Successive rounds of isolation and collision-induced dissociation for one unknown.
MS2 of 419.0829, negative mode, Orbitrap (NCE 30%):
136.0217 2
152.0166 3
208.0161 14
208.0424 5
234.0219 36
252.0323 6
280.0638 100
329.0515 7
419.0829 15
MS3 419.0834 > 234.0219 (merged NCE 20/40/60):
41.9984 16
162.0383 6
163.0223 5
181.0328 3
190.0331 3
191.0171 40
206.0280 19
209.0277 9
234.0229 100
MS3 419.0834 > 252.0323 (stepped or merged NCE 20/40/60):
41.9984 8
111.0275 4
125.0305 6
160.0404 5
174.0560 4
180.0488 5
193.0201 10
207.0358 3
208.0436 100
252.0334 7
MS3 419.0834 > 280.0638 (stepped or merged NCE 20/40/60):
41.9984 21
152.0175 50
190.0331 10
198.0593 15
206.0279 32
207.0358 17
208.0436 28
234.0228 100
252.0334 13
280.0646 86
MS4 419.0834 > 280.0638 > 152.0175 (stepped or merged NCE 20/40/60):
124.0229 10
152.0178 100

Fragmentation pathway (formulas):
C20H20ClN2O4S- -(C9H12ClNO)-> C11H8NO3S-
C20H20ClN2O4S- -(C9H10ClN)-> C11H10NO4S-
C20H20ClN2O4S- -(C7H6ClN)-> C13H14NO4S- -(C6H8O3)-> C7H6NOS-
Which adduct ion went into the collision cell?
[M-H]-
Predicted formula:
C20H21ClN2O4S
What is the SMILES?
CCOC(=O)c1c(NC(=O)C2CC(=O)N(c3ccc(Cl)cc3)C2)sc(C)c1C
